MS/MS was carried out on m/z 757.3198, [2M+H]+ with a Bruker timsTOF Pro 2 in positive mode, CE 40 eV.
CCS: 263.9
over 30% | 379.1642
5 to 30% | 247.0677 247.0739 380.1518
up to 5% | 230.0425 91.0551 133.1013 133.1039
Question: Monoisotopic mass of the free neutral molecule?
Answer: 378.1555
Question: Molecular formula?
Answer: C20H21F3N2O2
Question: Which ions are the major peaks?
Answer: 230.0425 C10H7F3NO2+
Question: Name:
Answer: 3-acetamido-N-(2-methyl-2-phenylpropyl)-5-(trifluoromethyl)benzamide
Question: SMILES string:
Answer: CC(=O)Nc1cc(C(=O)NCC(C)(C)c2ccccc2)cc(C(F)(F)F)c1
